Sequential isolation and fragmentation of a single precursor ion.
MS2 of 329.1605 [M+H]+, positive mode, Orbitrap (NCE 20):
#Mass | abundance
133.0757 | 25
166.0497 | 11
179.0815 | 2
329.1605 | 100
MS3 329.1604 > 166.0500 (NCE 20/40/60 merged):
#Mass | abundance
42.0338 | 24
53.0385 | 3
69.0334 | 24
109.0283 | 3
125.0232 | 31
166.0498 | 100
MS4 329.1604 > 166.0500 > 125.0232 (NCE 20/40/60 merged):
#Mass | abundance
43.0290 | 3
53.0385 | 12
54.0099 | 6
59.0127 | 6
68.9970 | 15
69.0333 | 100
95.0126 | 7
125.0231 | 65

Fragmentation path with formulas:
C17H21N4O3+ -(C9H13N3)-> C8H8NO3+ -(C2H3N)-> C6H5O3+
{"formula": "C17H20N4O3", "smiles": "COc1cc(=O)n(C)cc1C(=O)N(C)C1CN(c2ccccn2)C1"}
